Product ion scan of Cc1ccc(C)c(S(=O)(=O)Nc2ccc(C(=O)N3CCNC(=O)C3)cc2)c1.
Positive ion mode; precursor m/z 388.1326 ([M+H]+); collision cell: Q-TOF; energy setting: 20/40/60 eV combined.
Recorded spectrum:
LESS ABUNDANT, 5 to 30%: m/z 103.054 [C8H7+] 119.037 [C7H5NO+] 290.068 331.111 [C17H19N2O3S+] 360.138 [C18H22N3O3S+]
ABUNDANT, over 30%: m/z 105.070 [C8H9+] 288.069 [C15H14NO3S+] 388.133 [C19H22N3O4S+]
